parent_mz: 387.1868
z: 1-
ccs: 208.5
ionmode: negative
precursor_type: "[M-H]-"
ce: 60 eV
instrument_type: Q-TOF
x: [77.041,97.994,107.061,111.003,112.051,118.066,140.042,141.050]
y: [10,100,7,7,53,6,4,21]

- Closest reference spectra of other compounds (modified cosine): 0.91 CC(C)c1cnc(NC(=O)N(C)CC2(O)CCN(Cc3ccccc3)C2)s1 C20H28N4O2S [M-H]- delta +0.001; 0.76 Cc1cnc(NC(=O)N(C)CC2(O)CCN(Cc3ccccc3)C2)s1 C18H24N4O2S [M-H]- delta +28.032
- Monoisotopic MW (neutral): 388.1933
- Formula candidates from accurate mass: C15H31F3N4S2 (-0.4 ppm), C21H34Cl2O2 (+1.3 ppm), C20H28N4O2S (+2.0 ppm), C19H33ClN2O2S (-2.7 ppm), C17H24N8O3 (-7.9 ppm); 86 CHNOPSFCl formulas within 10 ppm
- Assigned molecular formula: C20H28N4O2S
- Which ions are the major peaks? 141.050 C6H9N2S-, 111.003 C4H3N2S-, 107.061 C6H7N2-, 97.994 C3H2N2S-, 77.041 C6H5-
- The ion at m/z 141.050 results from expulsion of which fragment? C14H18N2O2
- Functional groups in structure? alcohol; tertiary amine; urea; benzene ring; pyrrolidine; thiazole
- Translate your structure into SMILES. CCCc1cnc(NC(=O)N(C)CC2(O)CCN(Cc3ccccc3)C2)s1
- Which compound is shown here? 1-[(1-benzyl-3-hydroxypyrrolidin-3-yl)methyl]-1-methyl-3-(5-propyl-1,3-thiazol-2-yl)urea
